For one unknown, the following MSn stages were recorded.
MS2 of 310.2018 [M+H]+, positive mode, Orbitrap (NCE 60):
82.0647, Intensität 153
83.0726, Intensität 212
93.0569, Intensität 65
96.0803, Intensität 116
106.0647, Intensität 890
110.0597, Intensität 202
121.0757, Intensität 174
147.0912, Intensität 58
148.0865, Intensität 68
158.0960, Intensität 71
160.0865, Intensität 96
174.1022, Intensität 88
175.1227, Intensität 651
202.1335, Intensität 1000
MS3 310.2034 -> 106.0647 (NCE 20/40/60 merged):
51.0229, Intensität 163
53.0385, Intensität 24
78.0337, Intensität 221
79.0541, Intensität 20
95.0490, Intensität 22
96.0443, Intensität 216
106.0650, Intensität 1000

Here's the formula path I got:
C18H24N5+ -(C11H16N4)-> C7H8N+
Empirical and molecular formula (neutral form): C18H23N5. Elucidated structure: c1ccc(CN2CCCC(Nc3ncnc4c3CCC4)C2)nc1. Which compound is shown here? N-{5H,6H,7H-CYCLOPENTA[D]PYRIMIDIN-4-YL}-1-[(PYRIDIN-2-YL)METHYL]PIPERIDIN-3-AMINE.
